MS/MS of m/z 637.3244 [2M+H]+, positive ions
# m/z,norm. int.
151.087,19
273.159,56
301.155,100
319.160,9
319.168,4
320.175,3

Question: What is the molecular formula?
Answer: C17H22N2O4
Question: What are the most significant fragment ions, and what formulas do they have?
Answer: 301.155 C17H21N2O3+; 273.159 C16H21N2O2+; 151.087 C8H11N2O+
Question: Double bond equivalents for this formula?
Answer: 8
Question: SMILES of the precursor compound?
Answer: CC(=O)Nc1ccc(NC(=O)CC2(C(=O)O)CCCCC2)cc1
Question: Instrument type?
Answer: Bruker timsTOF Pro 2
Question: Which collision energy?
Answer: 40 eV
Question: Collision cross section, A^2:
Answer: 249.2
